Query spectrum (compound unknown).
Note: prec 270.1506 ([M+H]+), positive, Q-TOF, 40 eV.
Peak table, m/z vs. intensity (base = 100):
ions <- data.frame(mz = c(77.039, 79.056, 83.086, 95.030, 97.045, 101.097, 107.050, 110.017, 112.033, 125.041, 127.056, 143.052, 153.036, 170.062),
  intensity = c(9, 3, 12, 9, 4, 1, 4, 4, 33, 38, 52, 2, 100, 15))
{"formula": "C14H20FNO3", "smiles": "COc1cc(C(=O)NC(C)(C)C(C)(C)O)ccc1F"}
